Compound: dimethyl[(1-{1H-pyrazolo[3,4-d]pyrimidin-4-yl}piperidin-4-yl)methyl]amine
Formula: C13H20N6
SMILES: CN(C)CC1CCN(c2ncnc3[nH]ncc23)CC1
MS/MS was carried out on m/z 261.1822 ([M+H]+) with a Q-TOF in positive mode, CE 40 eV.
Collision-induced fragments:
**LARGE, > 30 %** 148.0625; 162.0781; 188.0940; 216.1250
**MEDIUM, 5–30 %** 119.0358; 126.1286; 136.0627; 174.0783
CCS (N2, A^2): 163.7
